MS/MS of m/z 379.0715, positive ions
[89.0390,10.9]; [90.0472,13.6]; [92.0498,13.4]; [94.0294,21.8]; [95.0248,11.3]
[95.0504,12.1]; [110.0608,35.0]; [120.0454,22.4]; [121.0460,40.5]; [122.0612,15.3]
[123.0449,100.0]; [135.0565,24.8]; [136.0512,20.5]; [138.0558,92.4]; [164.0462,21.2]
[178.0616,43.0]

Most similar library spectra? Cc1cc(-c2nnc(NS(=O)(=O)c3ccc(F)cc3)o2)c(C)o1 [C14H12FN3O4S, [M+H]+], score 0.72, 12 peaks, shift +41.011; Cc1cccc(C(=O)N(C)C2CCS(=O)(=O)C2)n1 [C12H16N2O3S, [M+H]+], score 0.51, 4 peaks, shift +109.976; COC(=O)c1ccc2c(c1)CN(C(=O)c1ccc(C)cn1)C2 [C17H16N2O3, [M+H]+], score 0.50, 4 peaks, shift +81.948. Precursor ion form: [M+H]+. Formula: C15H14N4O6S. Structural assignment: Cc1cc(-c2nnc(NS(=O)(=O)c3ccc([N+](=O)[O-])cc3C)o2)c(C)o1. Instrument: Bruker timsTOF Pro 2. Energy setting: 60 eV. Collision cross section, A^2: 190.6.
